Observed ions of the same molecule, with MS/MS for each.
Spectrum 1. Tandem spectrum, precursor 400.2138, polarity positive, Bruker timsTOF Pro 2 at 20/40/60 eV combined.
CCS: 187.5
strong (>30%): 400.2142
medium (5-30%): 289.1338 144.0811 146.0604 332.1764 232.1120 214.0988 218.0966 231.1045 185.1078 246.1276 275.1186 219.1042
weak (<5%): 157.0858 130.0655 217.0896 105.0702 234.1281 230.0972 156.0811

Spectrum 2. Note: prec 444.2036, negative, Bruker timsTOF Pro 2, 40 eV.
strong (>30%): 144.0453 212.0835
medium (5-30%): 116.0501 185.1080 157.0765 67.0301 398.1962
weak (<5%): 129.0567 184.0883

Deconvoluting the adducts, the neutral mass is 399.2065 from 400.2138 as [M+H]+; 399.2054 from 444.2036 as [M+HCOO]-.
- Molecular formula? C24H25N5O
- Major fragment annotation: from the [M+HCOO]- precursor, 212.0835 C12H10N3O-, 185.1080 C12H13N2-, 157.0765 C10H9N2-, 144.0453 C9H6NO-, 116.0501 C8H6N-
- SMILES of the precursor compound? O=C(NCc1cccc(Cn2ccnc2)c1)N1CCCn2c(cc3ccccc32)C1
- Compound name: N-({3-[(1H-imidazol-1-yl)methyl]phenyl}methyl)-1H,2H,3H,4H,5H-[1,4]diazepino[1,2-a]indole-2-carboxamide
